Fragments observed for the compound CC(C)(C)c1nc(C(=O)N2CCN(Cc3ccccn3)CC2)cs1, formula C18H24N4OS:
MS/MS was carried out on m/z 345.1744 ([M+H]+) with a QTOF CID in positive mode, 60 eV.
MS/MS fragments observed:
168.049 (rel. 100) C8H10NOS+; 167.065 (rel. 32) C8H11N2S+; 111.986 (rel. 22) C4H2NOS+; 92.050 (rel. 16) C6H6N+; 221.074 (rel. 12) C11H13N2OS+; 83.990 (rel. 10) C3H2NS+; 222.082 (rel. 7) C11H14N2OS+; 111.002 (rel. 6) C4H3N2S+; 211.091 (rel. 6) C10H15N2OS+; 170.044 (rel. 6); 207.059 (rel. 5) C10H11N2OS+; 237.106 (rel. 4) C12H17N2OS+; 84.068 (rel. 4) C4H8N2+; 311.131 (rel. 3) C17H19N4S+; 83.061 (rel. 2) C4H7N2+; 140.053 (rel. 2) C7H10NS+; 135.092 (rel. 2) C8H11N2+
CCS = 189.7
